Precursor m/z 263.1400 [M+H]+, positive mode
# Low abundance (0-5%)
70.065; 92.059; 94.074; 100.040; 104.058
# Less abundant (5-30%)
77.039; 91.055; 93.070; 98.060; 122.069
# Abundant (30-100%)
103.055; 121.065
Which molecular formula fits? C14H18N2O3. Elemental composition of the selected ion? C14H19N2O3+. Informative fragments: 91.055 = benzyl/tropylium, 77.039 = phenyl. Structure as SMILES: CN1CC(C(=O)NCCc2ccccc2O)CC1=O. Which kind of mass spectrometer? Bruker timsTOF Pro 2. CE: 40 eV. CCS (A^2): 157.0.
